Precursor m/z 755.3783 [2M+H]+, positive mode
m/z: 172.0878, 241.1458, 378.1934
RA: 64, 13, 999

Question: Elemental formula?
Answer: C21H23N5O2
Question: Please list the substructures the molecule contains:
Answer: amide; pyridine; pyrazole
Question: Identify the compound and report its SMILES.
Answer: Cn1c(C(=O)N2Cc3cnn(-c4ccccn4)c3CC(C)(C)C2)cccc1=O
Question: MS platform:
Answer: Bruker timsTOF Pro 2
Question: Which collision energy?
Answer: 20/40/60 eV combined
Question: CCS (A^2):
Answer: 288.2
